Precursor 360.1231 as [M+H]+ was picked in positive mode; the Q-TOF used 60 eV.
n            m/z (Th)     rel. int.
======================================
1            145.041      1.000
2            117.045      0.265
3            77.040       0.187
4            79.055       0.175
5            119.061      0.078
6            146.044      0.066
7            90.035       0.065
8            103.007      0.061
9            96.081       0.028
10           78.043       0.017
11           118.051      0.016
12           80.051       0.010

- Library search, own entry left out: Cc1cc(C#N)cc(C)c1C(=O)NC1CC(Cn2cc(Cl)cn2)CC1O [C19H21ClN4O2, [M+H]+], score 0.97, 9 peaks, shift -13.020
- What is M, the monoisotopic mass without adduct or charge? 359.1149
- Candidate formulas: C14H18F5NO4 (+0.6 ppm), C14H21N3O6S (+2.0 ppm), C17H18ClN5O2 (+2.6 ppm); 88 CHNOPSFCl formulas within 10 ppm
- Based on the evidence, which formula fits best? C17H18ClN5O2
- Formula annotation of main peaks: 119.061 C7H7N2+; 117.045 C7H5N2+; 103.007 C3H4ClN2+; 90.035 C6H4N+; 79.055 C6H7+; 77.040 C6H5+
- Structural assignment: C1(NC(=O)c2c[nH]c3ncccc23)CC(Cn2cc(Cl)cn2)CC1O
